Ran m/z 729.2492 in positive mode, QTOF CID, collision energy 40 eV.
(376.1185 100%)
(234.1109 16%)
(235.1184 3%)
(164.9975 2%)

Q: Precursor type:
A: [2M+Na]+
Q: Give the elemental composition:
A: C17H23NO5S
Q: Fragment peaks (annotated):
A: 234.1109 C11H17NNaO3+
Q: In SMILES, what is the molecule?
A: CC1COCCN1C(=O)C1(S(=O)(=O)c2ccccc2)CCOCC1
